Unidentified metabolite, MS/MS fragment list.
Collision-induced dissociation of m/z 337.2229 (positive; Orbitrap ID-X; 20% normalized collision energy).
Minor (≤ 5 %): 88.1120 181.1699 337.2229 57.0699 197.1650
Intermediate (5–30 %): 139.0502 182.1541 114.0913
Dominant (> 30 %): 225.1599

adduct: [M+H]+
formula: C17H28N4O3
smiles: CCCCN(C)C(=O)C1CCN(C(=O)c2cn(C)c(=O)n2C)CC1
